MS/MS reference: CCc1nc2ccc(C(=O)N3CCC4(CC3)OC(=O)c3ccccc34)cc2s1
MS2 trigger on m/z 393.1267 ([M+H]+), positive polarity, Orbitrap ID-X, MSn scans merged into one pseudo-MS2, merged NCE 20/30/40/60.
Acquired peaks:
• 63.0229 | 0.09
• 91.0542 | 0.16
• 106.9950 | 0.10
• 109.0106 | 0.05
• 115.0541 | 0.06
• 117.0573 | 0.07
• 118.0651 | 0.14
• 121.0106 | 0.08
• 134.0059 | 0.07
• 135.0263 | 0.05
• 141.0698 | 0.04
• 161.0294 | 0.05
• 162.0372 | 0.28
• 164.0528 | 0.03
• 169.0649 | 0.04
• 186.0915 | 0.05
• 190.0322 | 1.00
• 190.0432 | 0.13
• 207.0588 | 0.04
• 393.1268 | 0.29
